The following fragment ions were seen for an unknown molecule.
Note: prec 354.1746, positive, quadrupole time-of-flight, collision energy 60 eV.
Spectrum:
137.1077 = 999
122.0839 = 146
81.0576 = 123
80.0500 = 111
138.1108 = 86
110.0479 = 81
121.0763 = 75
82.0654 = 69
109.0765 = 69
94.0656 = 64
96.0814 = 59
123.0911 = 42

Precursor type [M+H]+; M(neutral) = 354.1746 - 1.0073 = 353.1673 Da.
Taking C16H21F2N5O2 from the 43 candidates at 10 ppm (+2.8 ppm error, RDBE 8).
Assigned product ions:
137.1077 C8H13N2+, loss of C8H9F2N3O2
121.0763 C7H9N2+, loss of C9H13F2N3O2
109.0765 C6H9N2+, loss of C10H13F2N3O2
82.0654 C5H8N+, loss of C11H14F2N4O2
80.0500 C5H6N+, loss of C11H16F2N4O2
The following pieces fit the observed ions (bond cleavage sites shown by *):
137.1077 *CCc1c(C)nn(C)c1C
121.0763 *Cc1c(C)nn(C)c1C
109.0765 *c1c(C)nn(C)c1C
80.0500 *c1cccnc1*
Everything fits 1-[2-(2,2-difluoroethoxy)pyridin-3-yl]-3-[2-(1,3,5-trimethyl-1H-pyrazol-4-yl)ethyl]urea, C16H21F2N5O2, SMILES Cc1nn(C)c(C)c1CCNC(=O)Nc1cccnc1OCC(F)F.
